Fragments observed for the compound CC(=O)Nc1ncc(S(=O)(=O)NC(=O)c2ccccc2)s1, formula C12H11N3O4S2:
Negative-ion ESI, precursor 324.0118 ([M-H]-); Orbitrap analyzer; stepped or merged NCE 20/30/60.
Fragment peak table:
41.9981/0.220 | 83.0245/0.171 | 95.9782/0.090
96.9860/0.039 | 99.0017/0.047 | 120.0448/1.000
138.9964/0.205 | 141.0121/0.106 | 157.0069/0.040
184.0065/0.026 | 184.0506/0.049 | 203.0275/0.021
218.0384/0.092 | 282.0003/0.123 | 324.0110/0.662
